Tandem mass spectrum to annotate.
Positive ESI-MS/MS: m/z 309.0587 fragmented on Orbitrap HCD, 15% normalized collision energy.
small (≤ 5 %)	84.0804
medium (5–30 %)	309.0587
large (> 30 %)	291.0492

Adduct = [M+H]+
Neutral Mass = 308.0524
Precursor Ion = C14H18BrN2O+
Neutral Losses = H2O (water) to 291.0492
Formula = C14H17BrN2O
Rdbe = 7
Groups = alcohol, tertiary amine, benzene ring, indole, pyrrolidine, aryl bromide
Smiles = [nH]1cc(C(O)C2CCCN2C)c2cc(Br)ccc12
Name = (S)-(5-bromo-1H-indol-3-yl)((R)-1-methylpyrrolidin-2-yl)methanol
